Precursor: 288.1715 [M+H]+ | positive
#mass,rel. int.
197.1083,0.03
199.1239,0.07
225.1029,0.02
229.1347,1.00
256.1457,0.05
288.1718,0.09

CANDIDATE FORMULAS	C11H24F3N3S (-0.3 ppm), C9H21N9S (+0.6 ppm), C14H26NO3P (-2.8 ppm), C16H21N3O2 (+2.9 ppm), C15H26ClNO2 (-3.4 ppm); 15 CHNOPSFCl formulas within 10 ppm
FORMULA	C16H21N3O2
NAME	1-[(2-cyanophenyl)methyl]-2-(methoxymethyl)-N-methylpyrrolidine-2-carboxamide
SMILES	CNC(=O)C1(COC)CCCN1Cc1ccccc1C#N
INSTRUMENT	Bruker timsTOF Pro 2
COLLISION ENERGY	20 eV
CCS	166.3
